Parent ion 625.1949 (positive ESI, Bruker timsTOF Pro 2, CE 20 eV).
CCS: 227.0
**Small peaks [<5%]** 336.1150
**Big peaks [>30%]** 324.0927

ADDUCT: [2M+Na]+
FORMULA: C16H13F2N3O
